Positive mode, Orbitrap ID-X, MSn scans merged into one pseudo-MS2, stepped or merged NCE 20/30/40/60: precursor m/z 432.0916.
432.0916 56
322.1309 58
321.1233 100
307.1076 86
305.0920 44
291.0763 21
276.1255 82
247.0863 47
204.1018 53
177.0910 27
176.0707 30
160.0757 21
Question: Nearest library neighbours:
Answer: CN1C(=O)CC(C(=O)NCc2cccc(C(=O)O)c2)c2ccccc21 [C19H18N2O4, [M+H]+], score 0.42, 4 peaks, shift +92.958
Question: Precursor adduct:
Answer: [M+H]+
Question: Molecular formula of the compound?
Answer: C20H22BrN3O3
Question: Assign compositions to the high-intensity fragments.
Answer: 322.1309 C19H18N2O3+; 321.1233 C19H17N2O3+; 307.1076 C18H15N2O3+; 276.1255 C18H16N2O+; 204.1018 C12H14NO2+
Question: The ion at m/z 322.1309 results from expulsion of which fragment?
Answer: CH5BrN
Question: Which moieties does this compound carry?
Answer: methoxy; urea; benzene ring; aryl bromide
Question: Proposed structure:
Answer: c1(C2=NN(C(=O)NC)C(C)Cc3cc(OC)c(OC)cc32)ccc(Br)cc1
